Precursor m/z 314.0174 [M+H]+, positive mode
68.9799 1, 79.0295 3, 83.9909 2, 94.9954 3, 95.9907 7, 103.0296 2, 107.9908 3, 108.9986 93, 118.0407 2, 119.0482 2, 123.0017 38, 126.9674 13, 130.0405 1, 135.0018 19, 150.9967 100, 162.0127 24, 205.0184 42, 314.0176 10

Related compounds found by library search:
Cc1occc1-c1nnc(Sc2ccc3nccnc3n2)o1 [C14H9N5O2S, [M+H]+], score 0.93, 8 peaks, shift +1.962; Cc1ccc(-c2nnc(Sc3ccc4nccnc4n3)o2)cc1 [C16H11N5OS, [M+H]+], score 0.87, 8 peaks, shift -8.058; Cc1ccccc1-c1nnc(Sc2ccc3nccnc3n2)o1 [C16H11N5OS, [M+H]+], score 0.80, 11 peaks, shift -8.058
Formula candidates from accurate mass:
C9H10ClF2N3O3S (+0.6 ppm), C13H7N5OS2 (+2.9 ppm), C12H9ClFN3O2S (+4.2 ppm), C10H8F4NO4P (-8.3 ppm), C7H14Cl2FNO7 (-9.6 ppm); 75 CHNOPSFCl formulas within 10 ppm
What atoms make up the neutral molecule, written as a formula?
C13H7N5OS2
Identify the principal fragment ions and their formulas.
162.0127 C7H4N3S+, 150.9967 C6H3N2OS+, 135.0018 C6H3N2S+, 123.0017 C5H3N2S+
Which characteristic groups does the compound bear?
pyridine; thiophene
Can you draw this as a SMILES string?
n1ccnc2ccc(Sc3nnc(-c4cccs4)o3)nc12
Which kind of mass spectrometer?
Bruker timsTOF Pro 2
CE:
stepped 20/40/60 eV
CCS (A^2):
165.0
